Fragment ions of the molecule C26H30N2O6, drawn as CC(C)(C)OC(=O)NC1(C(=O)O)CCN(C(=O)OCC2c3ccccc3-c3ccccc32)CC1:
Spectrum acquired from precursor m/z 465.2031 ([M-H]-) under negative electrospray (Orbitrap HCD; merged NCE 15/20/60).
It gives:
MZ & Rel. Int. \\
41.998 & 0.04 \\
60.009 & 0.07 \\
97.077 & 0.04 \\
113.035 & 0.05 \\
126.056 & 0.24 \\
165.070 & 0.03 \\
169.061 & 1.00 \\
391.129 & 0.08 \\
